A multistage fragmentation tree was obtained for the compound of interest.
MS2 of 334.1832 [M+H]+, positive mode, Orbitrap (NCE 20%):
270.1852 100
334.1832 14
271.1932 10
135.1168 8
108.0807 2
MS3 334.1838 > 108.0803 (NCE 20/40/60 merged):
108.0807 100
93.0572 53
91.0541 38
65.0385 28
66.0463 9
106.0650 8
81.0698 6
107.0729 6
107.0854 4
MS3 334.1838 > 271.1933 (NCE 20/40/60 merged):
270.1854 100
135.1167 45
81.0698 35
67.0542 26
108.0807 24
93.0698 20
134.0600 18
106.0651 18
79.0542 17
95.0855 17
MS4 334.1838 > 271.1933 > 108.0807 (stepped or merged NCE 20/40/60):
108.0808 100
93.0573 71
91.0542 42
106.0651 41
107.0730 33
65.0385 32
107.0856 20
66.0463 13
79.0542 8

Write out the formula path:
C19H28NO2S+ -(C12H18O2S)-> C7H10N+
C19H28NO2S+ -(CH3OS)-> C18H25NO+ -(C11H15O)-> C7H10N+
- Which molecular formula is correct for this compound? C19H27NO2S
- Predicted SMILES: C[S+]([O-])Cc1cccc(NC(=O)C2CCC3CCCCC3C2)c1
